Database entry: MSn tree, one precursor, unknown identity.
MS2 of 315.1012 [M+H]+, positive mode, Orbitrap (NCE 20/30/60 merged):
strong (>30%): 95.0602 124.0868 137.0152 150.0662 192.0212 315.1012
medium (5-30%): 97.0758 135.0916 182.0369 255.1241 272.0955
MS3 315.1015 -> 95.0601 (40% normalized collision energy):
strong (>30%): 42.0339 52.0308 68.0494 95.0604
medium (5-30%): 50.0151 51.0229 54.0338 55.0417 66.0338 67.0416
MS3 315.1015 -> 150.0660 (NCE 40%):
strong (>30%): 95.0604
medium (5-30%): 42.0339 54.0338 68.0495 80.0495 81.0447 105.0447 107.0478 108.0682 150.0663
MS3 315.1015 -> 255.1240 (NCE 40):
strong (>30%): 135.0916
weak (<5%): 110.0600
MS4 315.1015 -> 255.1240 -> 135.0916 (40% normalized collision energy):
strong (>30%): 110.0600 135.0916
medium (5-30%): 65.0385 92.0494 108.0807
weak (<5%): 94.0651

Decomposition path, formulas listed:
C16H16ClN4O+ -(C11H9ClN2O)-> C5H7N2+
C16H16ClN4O+ -(C9H8ClN)-> C7H8N3O+
C16H16ClN4O+ -(C2HCl)-> C14H15N4O+
1. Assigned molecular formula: C16H15ClN4O
2. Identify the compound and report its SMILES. Cc1cc(Cl)cc2cc(C(=O)N3Cc4cnn(C)c4C3)[nH]c12
